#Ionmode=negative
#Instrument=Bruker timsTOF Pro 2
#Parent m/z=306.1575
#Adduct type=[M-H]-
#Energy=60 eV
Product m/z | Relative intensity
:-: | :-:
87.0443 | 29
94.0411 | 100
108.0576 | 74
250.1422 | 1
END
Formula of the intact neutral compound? C14H21N5O3. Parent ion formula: C14H20N5O3-. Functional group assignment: carboxylic acid, urea, piperazine, pyrimidine. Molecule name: 2-({[4-(pyrimidin-2-yl)piperazine-1-carbonyl]amino}methyl)butanoic acid. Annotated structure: OC(=O)C(CC)CNC(=O)N1CCN(c2ncccn2)CC1.
